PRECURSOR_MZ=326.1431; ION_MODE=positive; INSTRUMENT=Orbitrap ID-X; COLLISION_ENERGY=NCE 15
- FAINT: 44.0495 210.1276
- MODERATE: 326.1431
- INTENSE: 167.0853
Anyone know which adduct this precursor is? [M+H]+. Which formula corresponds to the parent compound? C17H19N5S. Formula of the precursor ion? C17H20N5S+. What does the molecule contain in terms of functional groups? secondary amine, thioether, benzene ring. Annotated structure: c1ccc(-c2ccc(CNCCSc3nnnn3C)cc2)cc1.
